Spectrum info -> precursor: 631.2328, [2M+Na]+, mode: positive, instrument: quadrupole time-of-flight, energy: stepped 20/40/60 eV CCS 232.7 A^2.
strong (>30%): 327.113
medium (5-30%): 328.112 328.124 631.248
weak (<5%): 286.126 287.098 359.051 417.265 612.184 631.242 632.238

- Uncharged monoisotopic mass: 304.1223
- What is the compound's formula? C16H17FN2O3
- Identify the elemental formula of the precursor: C32H34F2N4NaO6+
